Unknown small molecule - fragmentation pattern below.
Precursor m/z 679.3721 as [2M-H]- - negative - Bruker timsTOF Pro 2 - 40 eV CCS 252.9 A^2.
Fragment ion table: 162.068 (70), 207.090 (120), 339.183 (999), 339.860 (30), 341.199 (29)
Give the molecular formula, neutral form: C19H24N4O2. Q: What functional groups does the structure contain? amide, alcohol, benzene ring. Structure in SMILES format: Cc1ccc(C=CCC(=O)NCC2CC(c3nnc[nH]3)CC2O)cc1.
